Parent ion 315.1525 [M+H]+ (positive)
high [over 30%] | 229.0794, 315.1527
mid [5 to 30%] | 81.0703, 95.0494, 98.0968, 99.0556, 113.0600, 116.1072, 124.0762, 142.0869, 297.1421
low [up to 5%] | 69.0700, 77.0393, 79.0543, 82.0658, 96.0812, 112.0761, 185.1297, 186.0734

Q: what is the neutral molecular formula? C15H20F2N2O3
Exercise: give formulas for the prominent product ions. 297.1421 C15H19F2N2O2+; 229.0794 C10H11F2N2O2+; 142.0869 C7H12NO2+; 113.0600 C6H9O2+; 99.0556 C4H7N2O+; 98.0968 C6H12N+; 95.0494 C6H7O+; 81.0703 C6H9+
Which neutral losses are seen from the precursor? H2O (water) to 297.1421
Any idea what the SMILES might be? CC(C)(O)C1CN(C(=O)NCCOc2ccc(F)cc2F)C1
Instrument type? Bruker timsTOF Pro 2
Collision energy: 20/40/60 eV combined
CCS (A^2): 174.2
